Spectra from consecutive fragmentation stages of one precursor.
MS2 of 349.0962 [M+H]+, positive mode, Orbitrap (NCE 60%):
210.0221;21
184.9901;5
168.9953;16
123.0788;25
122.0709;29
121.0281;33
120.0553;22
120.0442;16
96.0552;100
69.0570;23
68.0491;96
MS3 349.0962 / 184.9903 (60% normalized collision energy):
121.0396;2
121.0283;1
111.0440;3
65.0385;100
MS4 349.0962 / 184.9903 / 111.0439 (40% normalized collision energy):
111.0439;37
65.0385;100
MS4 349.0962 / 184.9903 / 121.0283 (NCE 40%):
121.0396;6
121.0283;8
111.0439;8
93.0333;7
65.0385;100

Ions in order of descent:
C15H17N4O4S+, minus C8H12N4 gives C7H5O4S+, minus O2S gives C7H5O2+
Elemental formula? C15H16N4O4S
2D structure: O=C(O)c1ccccc1S(=O)(=O)N1CCN(c2cnccn2)CC1
